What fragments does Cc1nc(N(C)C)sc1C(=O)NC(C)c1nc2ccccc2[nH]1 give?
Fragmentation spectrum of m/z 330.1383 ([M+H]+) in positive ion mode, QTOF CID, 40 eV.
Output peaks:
strong (>30%): 169.0442
medium (5-30%): 145.0771 141.0489 100.0224
weak (<5%): 188.0825 143.0650 97.0774
